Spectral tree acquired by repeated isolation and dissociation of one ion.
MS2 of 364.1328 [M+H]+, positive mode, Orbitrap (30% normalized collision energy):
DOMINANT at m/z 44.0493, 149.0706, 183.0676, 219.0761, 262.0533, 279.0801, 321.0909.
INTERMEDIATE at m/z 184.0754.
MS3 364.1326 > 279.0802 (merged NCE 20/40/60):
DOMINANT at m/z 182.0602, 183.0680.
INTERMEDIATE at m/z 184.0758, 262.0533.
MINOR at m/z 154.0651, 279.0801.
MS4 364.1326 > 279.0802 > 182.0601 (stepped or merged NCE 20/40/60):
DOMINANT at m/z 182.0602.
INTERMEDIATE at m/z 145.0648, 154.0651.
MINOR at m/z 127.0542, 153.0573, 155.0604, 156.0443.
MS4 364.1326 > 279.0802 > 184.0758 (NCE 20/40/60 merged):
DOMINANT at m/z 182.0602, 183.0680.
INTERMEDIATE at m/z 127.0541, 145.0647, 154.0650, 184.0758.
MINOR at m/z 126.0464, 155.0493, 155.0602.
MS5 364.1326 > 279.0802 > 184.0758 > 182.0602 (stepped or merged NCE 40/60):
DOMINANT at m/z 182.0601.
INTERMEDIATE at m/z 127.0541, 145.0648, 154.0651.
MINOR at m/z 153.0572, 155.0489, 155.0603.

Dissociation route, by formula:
C17H22N3O4S+ -(C4H7NO)-> C13H15N2O3S+ -(CH7NO2S)-> C12H8NO+
C17H22N3O4S+ -(C4H7NO)-> C13H15N2O3S+ -(CH5NO2S)-> C12H10NO+ -(H2)-> C12H8NO+
{"formula": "C17H21N3O4S", "smiles": "CC(N)CC(=O)NCc1cccnc1Oc1cccc(S(C)(=O)=O)c1"}
